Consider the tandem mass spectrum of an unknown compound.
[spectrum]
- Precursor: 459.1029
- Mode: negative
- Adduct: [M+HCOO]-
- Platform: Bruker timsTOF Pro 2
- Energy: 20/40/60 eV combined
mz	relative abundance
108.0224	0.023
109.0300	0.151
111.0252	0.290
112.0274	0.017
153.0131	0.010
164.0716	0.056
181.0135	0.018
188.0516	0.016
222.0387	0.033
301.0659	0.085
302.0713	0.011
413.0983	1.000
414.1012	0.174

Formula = C21H19FN2O4S
Smiles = O=C(Cc1csc(COc2ccc(F)cc2)n1)NCC1COc2ccccc2O1
Name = N-[(2,3-dihydro-1,4-benzodioxin-2-yl)methyl]-2-{2-[(4-fluorophenoxy)methyl]-1,3-thiazol-4-yl}acetamide
